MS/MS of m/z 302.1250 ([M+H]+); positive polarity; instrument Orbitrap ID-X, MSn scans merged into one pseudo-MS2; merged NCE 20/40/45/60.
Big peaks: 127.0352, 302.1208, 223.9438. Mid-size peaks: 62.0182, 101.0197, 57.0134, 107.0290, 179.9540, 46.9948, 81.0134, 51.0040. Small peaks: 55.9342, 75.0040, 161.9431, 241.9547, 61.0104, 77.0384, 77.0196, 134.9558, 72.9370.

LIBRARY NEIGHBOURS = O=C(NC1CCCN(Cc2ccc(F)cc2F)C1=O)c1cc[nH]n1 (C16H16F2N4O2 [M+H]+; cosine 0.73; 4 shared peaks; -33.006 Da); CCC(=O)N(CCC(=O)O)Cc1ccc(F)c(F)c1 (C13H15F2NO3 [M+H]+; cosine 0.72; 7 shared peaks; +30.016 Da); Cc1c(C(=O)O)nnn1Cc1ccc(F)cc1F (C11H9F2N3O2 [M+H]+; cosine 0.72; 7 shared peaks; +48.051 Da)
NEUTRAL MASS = 301.1175
FORMULA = C14H15N5O3
FRAGMENTS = 77.0384 C6H5+
DIAGNOSTIC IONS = 77.0384 = phenyl
SMILES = COC(=O)C1=C(C)Nc2nnnn2C1c1cccc(OC)c1
